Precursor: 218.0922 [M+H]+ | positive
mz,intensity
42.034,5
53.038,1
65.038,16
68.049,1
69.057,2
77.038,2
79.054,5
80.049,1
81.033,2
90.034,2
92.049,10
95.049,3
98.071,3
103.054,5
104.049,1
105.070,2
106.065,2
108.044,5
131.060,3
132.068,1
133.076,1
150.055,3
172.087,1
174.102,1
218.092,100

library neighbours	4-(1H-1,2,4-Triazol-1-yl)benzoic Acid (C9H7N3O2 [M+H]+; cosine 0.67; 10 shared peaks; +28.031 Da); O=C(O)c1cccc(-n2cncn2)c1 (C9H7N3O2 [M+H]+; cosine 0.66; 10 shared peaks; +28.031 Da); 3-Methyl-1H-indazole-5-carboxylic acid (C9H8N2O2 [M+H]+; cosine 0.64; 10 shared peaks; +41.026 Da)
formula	C11H11N3O2
groups	carboxylic acid, benzene ring
smiles	Cc1nc(C)n(-c2ccc(C(=O)O)cc2)n1
instrument	Orbitrap ID-X
collision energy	NCE 20/60 merged
